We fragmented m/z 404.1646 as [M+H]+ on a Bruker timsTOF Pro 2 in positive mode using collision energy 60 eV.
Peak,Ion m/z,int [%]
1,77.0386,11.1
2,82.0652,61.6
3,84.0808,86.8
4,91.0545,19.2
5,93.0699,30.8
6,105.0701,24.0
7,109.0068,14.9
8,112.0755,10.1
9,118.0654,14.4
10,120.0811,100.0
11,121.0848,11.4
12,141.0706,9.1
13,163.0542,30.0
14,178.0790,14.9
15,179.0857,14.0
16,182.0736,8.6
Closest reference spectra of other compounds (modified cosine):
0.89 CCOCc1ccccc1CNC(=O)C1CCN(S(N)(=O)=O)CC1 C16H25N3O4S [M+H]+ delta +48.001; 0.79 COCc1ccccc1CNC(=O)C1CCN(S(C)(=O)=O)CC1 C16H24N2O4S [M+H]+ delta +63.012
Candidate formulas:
C15H28F2NO7P (+0.4 ppm), C20H25N3O4S (+1.9 ppm), C18H22FN7OS (-4.3 ppm); 120 CHNOPSFCl formulas within 10 ppm
What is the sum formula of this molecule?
C20H25N3O4S
Assigned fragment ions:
120.0811 C8H10N+, 84.0808 C5H10N+, 82.0652 C5H8N+
What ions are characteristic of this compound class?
91.0545 = benzyl/tropylium; 84.0808 = tetrahydropyridinium (piperidine type); 77.0386 = phenyl
Structure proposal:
NS(=O)(=O)N1CCC(C(=O)NCc2ccccc2COc2ccccc2)CC1
